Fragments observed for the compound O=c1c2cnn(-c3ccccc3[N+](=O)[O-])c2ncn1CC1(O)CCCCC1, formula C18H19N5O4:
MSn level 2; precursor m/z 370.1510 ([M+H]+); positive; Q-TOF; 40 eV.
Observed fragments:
              mz    INTENSITY (%)
          93.071                4
          95.086               45
         157.064               13
         158.049                2
         185.059                5
         211.062                8
         212.070               62
         231.052                4
         258.063              100
         259.060               14
Collision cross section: 184.4
